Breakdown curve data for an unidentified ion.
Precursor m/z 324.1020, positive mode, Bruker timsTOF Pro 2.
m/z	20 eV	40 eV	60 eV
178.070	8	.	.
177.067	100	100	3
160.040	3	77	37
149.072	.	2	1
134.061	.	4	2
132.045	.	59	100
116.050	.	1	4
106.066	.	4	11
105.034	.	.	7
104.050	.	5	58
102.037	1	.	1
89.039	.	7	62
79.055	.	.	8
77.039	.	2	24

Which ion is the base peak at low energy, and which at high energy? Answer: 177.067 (C9H9N2O2+) and 132.045 (C8H6NO+), respectively.
{"adduct": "[M+H]+", "fragments": "177.067 C9H9N2O2+, 160.040 C9H6NO2+, 132.045 C8H6NO+, 106.066 C7H8N+, 104.050 C7H6N+, 89.039 C7H5+, 77.039 C6H5+", "formula": "C14H17N3O4S", "smiles": "N(C(=O)c1ccc(CNC(N)=O)cc1)C1(C(=O)O)CCSC1", "name": "3-{4-[(carbamoylamino)methyl]benzamido}thiolane-3-carboxylic acid"}
